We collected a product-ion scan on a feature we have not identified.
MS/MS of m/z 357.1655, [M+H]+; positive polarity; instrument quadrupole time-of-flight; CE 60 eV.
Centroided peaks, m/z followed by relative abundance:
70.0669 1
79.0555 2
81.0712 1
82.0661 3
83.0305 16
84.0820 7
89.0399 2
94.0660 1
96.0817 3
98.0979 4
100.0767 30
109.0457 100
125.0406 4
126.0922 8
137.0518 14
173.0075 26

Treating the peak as [M+H]+ leaves a neutral of 357.1655 - 1.0073 = 356.1582 Da.
formula_candidates=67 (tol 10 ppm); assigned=C17H25FN2O3S; error=+3.5 ppm; rdbe=6
Given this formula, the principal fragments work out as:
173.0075 C7H6FO2S+, loss of C10H20N2O
126.0922 C7H12NO+, loss of C10H14FNO2S
109.0457 C7H6F+, loss of C10H20N2O3S; fluorobenzyl
100.0767 C5H10NO+, loss of C12H16FNO2S; methylene-morpholinium
98.0979 C6H12N+, loss of C11H14FNO3S
96.0817 C6H10N+, loss of C11H16FNO3S
84.0820 C5H10N+, loss of C12H16FNO3S; tetrahydropyridinium (piperidine type)
Proposed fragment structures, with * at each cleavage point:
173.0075 *S(=O)(=O)c1c(C)cccc1F
126.0922 *CC(*)CN1CCOCC1
109.0457 *c1c(C)cccc1F
100.0767 *CN1CCOCC1
Formula C17H25FN2O3S - structure Cc1cccc(F)c1S(=O)(=O)N1CCCCC1CN1CCOCC1.
